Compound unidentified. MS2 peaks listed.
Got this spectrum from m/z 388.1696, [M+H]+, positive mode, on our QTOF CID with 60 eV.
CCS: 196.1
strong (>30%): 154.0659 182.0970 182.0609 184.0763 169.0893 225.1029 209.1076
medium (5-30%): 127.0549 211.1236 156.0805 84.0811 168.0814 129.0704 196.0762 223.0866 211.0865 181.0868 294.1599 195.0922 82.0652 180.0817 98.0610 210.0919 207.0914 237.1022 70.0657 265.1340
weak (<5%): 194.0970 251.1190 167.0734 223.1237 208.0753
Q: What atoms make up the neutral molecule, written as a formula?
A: C20H25N3O3S
Q: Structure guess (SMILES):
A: CCN(C1CCN(C(=O)c2cncc(-c3ccccc3)c2)CC1)S(C)(=O)=O
